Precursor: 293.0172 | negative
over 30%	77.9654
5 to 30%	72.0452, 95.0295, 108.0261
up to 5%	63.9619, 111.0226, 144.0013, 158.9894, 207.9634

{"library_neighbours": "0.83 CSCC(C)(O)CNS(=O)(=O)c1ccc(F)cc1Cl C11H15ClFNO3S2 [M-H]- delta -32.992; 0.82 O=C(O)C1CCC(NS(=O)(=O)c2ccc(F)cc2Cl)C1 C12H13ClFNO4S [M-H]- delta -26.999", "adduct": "[M-H]-", "candidate_formulas": "C7H15FO7S2 (+0.5 ppm), C10H12ClFN2O3S (+1.2 ppm), C5H13Cl2FN6OS (+4.1 ppm), C12H11N2O3PS (+5.7 ppm), C7H16ClO8P (-9.0 ppm); 74 CHNOPSFCl formulas within 10 ppm", "formula": "C10H12ClFN2O3S", "precursor_ion": "C10H11ClFN2O3S-", "groups": "amide, sulfonamide, benzene ring, aryl fluoride, aryl chloride", "smiles": "CNC(=O)CCNS(=O)(=O)c1ccc(F)cc1Cl", "instrument": "Bruker timsTOF Pro 2", "collision_energy": "60 eV", "ccs": "158.6"}
